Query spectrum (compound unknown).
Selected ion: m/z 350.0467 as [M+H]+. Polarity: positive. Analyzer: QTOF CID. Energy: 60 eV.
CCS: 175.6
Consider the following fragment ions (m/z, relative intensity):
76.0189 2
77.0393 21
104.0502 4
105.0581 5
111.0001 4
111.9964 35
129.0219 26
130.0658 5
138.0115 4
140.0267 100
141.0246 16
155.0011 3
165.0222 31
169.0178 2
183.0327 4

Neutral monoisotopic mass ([M+H]+): 350.0467 - 1.0073 = 349.0394 Da
Mass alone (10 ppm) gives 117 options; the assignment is C16H13Cl2N3O2, error +2.7 ppm, RDBE 11.
Identify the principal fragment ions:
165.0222 C8H6ClN2+, loss of C8H8ClNO2
140.0267 C7H7ClN+, loss of C9H7ClN2O2
129.0219 C5H6ClN2+, loss of C11H8ClNO2
111.9964 C5H3ClN+, loss of C11H11ClN2O2
77.0393 C6H5+, loss of C10H9Cl2N3O2; phenyl
Match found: C16H13Cl2N3O2 / O=C(Nc1ccc(Cl)cn1)C1CC(=O)N(c2ccccc2Cl)C1
